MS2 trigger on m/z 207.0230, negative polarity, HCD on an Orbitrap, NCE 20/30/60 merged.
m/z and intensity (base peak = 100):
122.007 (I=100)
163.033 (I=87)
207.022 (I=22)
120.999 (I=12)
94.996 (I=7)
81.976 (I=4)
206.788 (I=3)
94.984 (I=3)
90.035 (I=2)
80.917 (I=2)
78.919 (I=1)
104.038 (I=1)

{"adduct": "[M-H]-", "formula": "C9H8N2O2S", "smiles": "Cc1nc(-c2c[nH]c(C(=O)O)c2)cs1"}
